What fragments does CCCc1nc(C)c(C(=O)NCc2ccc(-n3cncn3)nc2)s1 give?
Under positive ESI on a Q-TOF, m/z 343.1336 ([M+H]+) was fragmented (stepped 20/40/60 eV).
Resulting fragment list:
strong (>30%): 132.056 159.067 343.134
medium (5-30%): 78.035 105.045 113.030 140.054 142.069 168.049
weak (<5%): 167.064 316.124
Ion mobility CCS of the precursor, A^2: 194.4
